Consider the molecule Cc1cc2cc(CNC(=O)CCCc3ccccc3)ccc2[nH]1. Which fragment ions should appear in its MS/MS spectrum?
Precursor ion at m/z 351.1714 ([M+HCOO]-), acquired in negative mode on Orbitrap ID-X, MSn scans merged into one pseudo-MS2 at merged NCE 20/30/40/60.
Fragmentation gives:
m (5-30%) | 41.998
s (above 30% of base peak) | 305.165 / 162.091 / 58.030 / 44.998
